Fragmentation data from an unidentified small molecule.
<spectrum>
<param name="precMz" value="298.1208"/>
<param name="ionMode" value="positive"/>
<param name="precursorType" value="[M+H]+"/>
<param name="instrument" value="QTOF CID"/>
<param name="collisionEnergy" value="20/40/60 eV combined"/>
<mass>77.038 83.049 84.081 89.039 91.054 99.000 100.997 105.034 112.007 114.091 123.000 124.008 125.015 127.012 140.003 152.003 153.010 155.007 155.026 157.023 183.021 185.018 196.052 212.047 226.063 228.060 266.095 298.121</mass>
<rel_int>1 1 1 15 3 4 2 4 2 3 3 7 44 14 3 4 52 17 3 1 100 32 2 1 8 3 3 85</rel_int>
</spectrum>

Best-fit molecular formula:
C15H20ClNO3
Structure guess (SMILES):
COC(=O)c1ccc(Cl)c(CN(C)CC2CCOC2)c1
